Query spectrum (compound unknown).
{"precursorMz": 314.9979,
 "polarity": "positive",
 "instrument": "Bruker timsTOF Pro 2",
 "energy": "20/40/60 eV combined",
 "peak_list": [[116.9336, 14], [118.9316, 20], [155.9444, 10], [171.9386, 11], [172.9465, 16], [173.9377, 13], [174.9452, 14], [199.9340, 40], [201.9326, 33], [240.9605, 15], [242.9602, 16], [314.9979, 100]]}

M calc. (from [M+H]+): 314.9979 - 1.0073 = 313.9906 Da
The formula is C11H11BrN2O4 (+1.3 ppm, RDBE 7).
The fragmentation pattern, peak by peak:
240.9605 C8H6BrN2O2+, loss of C3H6O2 (methyl acetate or propionic acid)
199.9340 C6H3BrNO2+, loss of C5H9NO2
171.9386 C5H3BrNO+, loss of C6H9NO3
155.9444 C5H3BrN+, loss of C6H9NO4
Fragment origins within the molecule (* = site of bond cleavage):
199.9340 *C(=O)c1c[nH]c(=O)c(Br)c1
171.9386 *c1c[nH]c(=O)c(Br)c1
These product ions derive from O=C(O)CN(C(=O)c1c[nH]c(=O)c(Br)c1)C1CC1, molecular formula C11H11BrN2O4.
